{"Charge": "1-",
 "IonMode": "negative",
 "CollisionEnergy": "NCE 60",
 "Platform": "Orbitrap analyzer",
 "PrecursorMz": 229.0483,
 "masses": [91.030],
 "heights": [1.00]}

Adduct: [M-H]-
Candidate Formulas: C6H15O7P (+0.2 ppm), C11H9F3O2 (+0.5 ppm), C9H6N6O2 (+1.5 ppm), C6H7FN6O3 (-3.4 ppm), C6H10ClF3N4 (+4.2 ppm); 10 CHNOPSFCl formulas within 5 ppm
Formula: C11H9F3O2
Precursor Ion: C11H8F3O2-
